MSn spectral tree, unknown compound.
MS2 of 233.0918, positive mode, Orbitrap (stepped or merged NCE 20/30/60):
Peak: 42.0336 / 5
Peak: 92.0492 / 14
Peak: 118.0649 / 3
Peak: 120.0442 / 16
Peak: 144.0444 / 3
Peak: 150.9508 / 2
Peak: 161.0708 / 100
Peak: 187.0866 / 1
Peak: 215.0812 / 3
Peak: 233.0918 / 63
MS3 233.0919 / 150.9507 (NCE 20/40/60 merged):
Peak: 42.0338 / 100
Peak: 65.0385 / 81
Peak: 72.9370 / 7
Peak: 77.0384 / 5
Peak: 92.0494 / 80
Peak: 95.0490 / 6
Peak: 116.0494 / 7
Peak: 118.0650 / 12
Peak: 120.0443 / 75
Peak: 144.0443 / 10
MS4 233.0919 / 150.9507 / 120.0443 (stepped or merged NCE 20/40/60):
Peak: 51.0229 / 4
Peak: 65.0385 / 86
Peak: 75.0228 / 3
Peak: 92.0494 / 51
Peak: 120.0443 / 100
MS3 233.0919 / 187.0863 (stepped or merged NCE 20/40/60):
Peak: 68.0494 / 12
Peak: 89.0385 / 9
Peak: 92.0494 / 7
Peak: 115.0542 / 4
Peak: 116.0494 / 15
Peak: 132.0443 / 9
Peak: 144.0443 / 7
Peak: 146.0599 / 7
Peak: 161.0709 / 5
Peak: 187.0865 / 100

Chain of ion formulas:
C12H13N2O3+, minus CH2O2 gives C11H11N2O+
How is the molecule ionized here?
[M+H]+
Neutral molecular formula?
C12H12N2O3
Structure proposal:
Cc1nc2ccccc2c(=O)n1C(C)C(=O)O
Compound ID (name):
2-(2-methyl-4-oxoquinazolin-3(4H)-yl)propanoic acid
